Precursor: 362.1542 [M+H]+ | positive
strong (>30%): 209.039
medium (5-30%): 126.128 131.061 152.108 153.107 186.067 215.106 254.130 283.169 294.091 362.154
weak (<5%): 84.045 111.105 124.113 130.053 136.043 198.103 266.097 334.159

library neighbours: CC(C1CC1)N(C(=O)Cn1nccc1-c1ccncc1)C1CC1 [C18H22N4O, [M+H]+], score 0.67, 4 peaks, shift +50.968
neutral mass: 361.1460
candidate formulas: C12H22F3N3O6 (+2.4 ppm), C18H23N3O3S (+2.5 ppm), C12H24N7O2PS (+5.4 ppm), C11H28N3O6PS (+9.1 ppm); 78 CHNOPSFCl formulas within 10 ppm
formula: C18H23N3O3S
smiles: CS(=O)(=O)N(CC(=O)N(C1CCCC1)C1CC1)c1ccc(C#N)cc1
instrument: Bruker timsTOF Pro 2
collision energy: 20 eV
ccs: 186.7
